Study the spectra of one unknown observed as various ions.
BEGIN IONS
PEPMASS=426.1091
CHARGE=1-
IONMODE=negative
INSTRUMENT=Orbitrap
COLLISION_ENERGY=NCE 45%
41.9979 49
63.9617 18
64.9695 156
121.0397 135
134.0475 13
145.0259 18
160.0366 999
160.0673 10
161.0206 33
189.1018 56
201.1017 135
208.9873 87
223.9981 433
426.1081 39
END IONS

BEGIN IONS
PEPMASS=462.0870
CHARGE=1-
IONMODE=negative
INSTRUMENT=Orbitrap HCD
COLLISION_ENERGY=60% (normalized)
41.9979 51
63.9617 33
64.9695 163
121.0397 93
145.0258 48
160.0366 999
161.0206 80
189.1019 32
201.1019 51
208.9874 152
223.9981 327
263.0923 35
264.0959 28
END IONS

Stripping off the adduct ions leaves 427.1164 from 426.1091 as [M-H]-, 427.1176 from 462.0870 as [M+Cl]-.
Which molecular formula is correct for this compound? C19H20F3N3O3S. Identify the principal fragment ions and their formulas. from the [M+Cl]- precursor, 41.9979 CNO-. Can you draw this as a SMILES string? O=C(c1ccncc1)N1CCC(CNS(=O)(=O)c2ccc(C(F)(F)F)cc2)CC1.
